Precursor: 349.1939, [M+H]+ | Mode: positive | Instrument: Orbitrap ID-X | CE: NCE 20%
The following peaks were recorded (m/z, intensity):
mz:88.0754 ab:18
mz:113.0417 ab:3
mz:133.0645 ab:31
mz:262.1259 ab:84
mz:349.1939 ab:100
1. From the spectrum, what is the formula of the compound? C19H28N2O2S
2. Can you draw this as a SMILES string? Cc1ccc(C)c(C(=O)NCC2(N3CCOCC3)CCSCC2)c1
